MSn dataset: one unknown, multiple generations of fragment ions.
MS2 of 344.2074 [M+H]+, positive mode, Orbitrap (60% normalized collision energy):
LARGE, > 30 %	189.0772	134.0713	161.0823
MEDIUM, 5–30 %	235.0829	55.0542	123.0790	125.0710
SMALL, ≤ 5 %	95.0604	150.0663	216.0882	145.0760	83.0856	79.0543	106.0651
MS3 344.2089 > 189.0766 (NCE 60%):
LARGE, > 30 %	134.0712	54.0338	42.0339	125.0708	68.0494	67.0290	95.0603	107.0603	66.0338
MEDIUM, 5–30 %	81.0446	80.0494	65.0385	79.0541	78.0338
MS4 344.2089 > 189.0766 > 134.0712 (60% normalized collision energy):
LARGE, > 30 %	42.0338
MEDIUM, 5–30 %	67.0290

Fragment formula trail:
C18H26N5O2+ -(C9H17NO)-> C9H9N4O+ -(C2HNO)-> C7H8N3+
- MolecularFormula: C18H25N5O2
- Identify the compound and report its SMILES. CCN(C(=O)c1cc(=O)n(-c2nc(C)cc(C)n2)[nH]1)C1CCCCC1
